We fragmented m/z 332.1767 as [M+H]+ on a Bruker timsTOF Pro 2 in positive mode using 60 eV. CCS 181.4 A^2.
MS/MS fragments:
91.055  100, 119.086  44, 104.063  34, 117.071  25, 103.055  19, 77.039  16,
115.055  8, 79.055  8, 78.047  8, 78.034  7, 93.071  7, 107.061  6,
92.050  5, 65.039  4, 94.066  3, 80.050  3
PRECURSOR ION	C21H22N3O+
FORMULA	C21H21N3O
RDBE	13
GROUPS	amide, benzene ring, pyridine
SMILES	CCc1ccc(CN(Cc2cccnc2)C(=O)c2ccccn2)cc1
NAME	N-[(4-ethylphenyl)methyl]-N-[(pyridin-3-yl)methyl]pyridine-2-carboxamide
